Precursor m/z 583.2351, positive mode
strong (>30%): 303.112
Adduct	[2M+Na]+
Formula	C14H17FN2O3
Precursor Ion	C28H34F2N4NaO6+
Rdbe	7
Instrument	Bruker timsTOF Pro 2
Collision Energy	20/40/60 eV combined
Ccs	227.9
